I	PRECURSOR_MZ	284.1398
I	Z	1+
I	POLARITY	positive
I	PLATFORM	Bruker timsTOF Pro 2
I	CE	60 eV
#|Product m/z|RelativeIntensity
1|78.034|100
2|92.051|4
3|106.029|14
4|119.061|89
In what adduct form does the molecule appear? [M+H]+
Give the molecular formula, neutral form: C16H17N3O2
Putative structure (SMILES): CC(=O)NCc1ccc(N(C)C(=O)c2ccncc2)cc1
